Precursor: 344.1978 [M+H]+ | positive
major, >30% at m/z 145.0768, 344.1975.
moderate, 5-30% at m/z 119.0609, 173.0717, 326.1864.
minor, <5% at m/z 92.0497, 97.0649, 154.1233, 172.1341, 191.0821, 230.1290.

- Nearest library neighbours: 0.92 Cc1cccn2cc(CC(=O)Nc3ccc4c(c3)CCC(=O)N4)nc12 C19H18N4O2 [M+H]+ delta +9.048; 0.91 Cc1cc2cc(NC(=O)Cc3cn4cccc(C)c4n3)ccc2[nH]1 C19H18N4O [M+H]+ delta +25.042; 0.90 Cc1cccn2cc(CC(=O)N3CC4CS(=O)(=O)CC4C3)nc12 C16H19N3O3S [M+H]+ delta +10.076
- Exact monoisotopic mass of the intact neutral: 343.1896
- Which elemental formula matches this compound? C19H25N3O3
- Calculated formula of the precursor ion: C19H26N3O3+
- 2D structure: Cc1cccn2cc(CC(=O)N3CC(C)OC4(CCOCC4)C3)nc12
- Identified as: 1-{2-methyl-1,9-dioxa-4-azaspiro[5.5]undecan-4-yl}-2-{8-methylimidazo[1,2-a]pyridin-2-yl}ethan-1-one
- Instrument: Bruker timsTOF Pro 2
- Energy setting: 20/40/60 eV combined
- CCS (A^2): 187.8
